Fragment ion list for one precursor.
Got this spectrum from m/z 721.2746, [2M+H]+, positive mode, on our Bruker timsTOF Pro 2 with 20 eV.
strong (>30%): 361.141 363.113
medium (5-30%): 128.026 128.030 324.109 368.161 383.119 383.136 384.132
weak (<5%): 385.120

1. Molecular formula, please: C18H21ClN4O2
2. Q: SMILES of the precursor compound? CN(Cc1cc(Cl)cn1C)C(=O)C1CCCN1C(=O)c1ccccn1
3. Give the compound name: (2S)-N-[(4-chloro-1-methyl-1H-pyrrol-2-yl)methyl]-N-methyl-1-(pyridine-2-carbonyl)pyrrolidine-2-carboxamide
